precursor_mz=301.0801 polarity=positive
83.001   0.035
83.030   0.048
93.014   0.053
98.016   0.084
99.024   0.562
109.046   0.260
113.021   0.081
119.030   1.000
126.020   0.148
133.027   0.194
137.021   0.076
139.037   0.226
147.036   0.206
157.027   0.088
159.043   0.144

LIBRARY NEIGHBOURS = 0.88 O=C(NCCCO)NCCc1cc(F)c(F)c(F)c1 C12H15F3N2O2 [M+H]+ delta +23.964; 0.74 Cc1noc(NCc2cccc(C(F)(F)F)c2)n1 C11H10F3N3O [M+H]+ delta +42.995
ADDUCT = [M+H]+
CANDIDATE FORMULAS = C15H15ClF2O2 (-0.1 ppm), C13H11F3N2O3 (+2.2 ppm), C9H10F2N8S (+3.7 ppm), C8H9F5N6O (-9.9 ppm); 55 CHNOPSFCl formulas within 10 ppm
FORMULA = C13H11F3N2O3
PRECURSOR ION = C13H12F3N2O3+
RDBE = 8
SMILES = COc1cc(C(=O)NC(C)c2cc(F)c(F)c(F)c2)on1
INSTRUMENT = Bruker timsTOF Pro 2
COLLISION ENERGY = 60 eV
CCS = 166.0
